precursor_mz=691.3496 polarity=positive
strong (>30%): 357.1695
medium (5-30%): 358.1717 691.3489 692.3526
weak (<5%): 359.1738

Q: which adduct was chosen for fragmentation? [2M+Na]+. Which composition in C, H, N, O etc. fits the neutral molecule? C20H22N4O. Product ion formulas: 357.1695 C20H22N4NaO+. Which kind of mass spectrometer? Bruker timsTOF Pro 2. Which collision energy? 20 eV. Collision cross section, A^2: 269.1.
